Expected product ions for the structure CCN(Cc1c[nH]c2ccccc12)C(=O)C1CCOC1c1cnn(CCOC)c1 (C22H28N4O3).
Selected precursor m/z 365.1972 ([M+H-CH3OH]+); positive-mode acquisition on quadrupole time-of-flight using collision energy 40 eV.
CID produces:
MAJOR, over 30%: 144.0814 [C10H10N+] | MODERATE, 5 to 30%: 132.0814 [C9H10N+], 160.0988 [C10H12N2+], 146.0977, 134.0978, 162.1181, 159.0930 [C10H11N2+], 162.1128, 161.1078 [C10H13N2+], 91.0538 | MINOR, up to 5%: 177.1031 [C10H13N2O+], 118.0654 [C8H8N+]
CCS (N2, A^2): 186.1
